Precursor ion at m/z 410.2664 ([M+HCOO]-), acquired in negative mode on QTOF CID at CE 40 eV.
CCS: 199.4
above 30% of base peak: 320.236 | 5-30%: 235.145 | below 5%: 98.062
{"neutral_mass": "365.2678", "formula": "C20H35N3O3", "fragments": "320.236 C18H30N3O2-, 235.145 C13H19N2O2-", "smiles": "N1(C2(CNC(=O)C(NC(=O)C3CC3)C(C)O)CCCCC2)CCCCC1"}
